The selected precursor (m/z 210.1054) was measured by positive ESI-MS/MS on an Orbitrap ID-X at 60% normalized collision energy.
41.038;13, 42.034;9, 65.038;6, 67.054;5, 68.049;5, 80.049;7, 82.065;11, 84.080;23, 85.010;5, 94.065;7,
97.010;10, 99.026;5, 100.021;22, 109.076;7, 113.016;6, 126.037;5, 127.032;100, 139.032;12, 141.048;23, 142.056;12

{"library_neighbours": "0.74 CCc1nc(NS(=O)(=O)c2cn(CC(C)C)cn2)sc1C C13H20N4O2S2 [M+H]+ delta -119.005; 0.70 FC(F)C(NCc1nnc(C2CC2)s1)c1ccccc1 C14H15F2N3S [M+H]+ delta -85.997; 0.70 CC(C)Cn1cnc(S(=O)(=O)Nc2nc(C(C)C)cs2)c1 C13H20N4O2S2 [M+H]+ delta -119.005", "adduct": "[M+H]+", "formula": "C10H15N3S", "fragments": "141.048 C6H9N2S+, 139.032 C6H7N2S+, 127.032 C5H7N2S+, 84.080 C5H10N+, 41.038 C3H5+", "smiles": "C=CCN1CCc2nc(N)sc2CC1", "name": "Talipexole"}
